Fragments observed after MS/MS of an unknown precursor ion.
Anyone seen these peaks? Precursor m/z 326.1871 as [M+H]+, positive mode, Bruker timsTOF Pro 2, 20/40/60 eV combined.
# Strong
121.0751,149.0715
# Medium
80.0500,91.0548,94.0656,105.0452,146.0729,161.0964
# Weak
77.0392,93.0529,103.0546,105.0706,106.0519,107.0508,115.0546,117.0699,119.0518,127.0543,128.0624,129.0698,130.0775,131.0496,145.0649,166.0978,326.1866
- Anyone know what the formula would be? C19H23N3O2
- Structural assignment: COc1cccc(C2CC2CNC(=O)c2cnn(C)c2C2CC2)c1
- Structure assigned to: rac-5-cyclopropyl-N-{[(1R,2R)-2-(3-methoxyphenyl)cyclopropyl]methyl}-1-methyl-1H-pyrazole-4-carboxamide
